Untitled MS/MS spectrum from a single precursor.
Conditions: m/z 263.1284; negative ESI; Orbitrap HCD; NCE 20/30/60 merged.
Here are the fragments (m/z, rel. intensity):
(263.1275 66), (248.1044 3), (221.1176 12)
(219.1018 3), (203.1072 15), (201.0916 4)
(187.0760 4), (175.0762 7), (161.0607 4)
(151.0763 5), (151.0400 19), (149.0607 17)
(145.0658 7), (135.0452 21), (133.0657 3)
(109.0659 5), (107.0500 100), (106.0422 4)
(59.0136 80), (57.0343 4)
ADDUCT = [M-H]-
PRECURSOR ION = C15H19O4-
FORMULA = C15H20O4
RDBE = 6
NP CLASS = Terpenoids; Meroterpenoids
NAME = Ligustiphenol
SMILES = Cc1ccc(C(C)(O)C(=O)C=CC(C)(C)O)c(O)c1
